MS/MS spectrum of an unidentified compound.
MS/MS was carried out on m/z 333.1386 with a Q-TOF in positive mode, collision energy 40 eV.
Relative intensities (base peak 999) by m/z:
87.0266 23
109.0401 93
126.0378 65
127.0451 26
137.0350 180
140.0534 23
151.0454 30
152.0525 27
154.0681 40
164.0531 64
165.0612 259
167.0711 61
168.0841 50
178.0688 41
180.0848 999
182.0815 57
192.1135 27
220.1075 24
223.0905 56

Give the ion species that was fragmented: [M+H]+
Composition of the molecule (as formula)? C16H20N4O2S
What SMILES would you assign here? COc1ccc(C(=O)N2CCCC(c3nc(C)c(C)s3)C2)nn1
